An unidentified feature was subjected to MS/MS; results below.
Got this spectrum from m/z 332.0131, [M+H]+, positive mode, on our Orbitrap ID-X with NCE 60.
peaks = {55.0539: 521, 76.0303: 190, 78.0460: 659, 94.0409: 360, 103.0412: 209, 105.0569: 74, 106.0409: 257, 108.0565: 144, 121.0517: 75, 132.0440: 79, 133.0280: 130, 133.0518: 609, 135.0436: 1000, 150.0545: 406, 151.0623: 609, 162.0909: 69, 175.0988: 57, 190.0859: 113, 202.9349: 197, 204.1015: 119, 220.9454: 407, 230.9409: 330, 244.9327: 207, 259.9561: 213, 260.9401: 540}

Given [M+H]+, one obtains M = 332.0131 - 1.0073 = 331.0058 Da.
Elemental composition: C12H14INO2, -3.3 ppm, RDBE 6.
Interpreting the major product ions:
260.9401 C8H6IO2+, loss of C4H9N
151.0623 C8H9NO2+, loss of C4H6I
133.0518 C8H7NO+, loss of C4H8IO
78.0460 C6H6+, loss of C6H9INO2
55.0539 C4H7+, loss of C8H8INO2
The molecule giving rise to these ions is COc1cccc(C2=NC(C)(C)CO2)c1I (C12H14INO2).
